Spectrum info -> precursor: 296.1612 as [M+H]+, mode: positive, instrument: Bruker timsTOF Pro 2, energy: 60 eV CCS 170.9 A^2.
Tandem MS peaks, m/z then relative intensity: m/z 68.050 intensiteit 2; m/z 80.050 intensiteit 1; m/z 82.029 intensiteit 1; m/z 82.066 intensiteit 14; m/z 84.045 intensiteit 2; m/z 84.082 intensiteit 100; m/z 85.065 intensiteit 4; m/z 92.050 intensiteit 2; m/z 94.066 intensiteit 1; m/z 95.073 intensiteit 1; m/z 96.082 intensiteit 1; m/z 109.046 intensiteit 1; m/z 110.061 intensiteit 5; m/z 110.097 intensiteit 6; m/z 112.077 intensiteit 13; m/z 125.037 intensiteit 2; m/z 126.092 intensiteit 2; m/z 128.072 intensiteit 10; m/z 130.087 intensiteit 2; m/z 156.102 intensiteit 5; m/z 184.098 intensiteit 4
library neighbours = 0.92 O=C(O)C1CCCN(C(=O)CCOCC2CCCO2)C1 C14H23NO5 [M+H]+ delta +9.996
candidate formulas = C14H21N3O4 (+2.4 ppm), C13H26ClNO4 (-3.8 ppm), C12H26FN3S2 (-4.4 ppm); 20 CHNOPSFCl formulas within 10 ppm
formula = C14H21N3O4
fragments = 112.077 C6H10NO+; 84.082 C5H10N+; 82.066 C5H8N+
smiles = CC(C)c1noc(CCC(=O)N2CCC(C)(C(=O)O)C2)n1
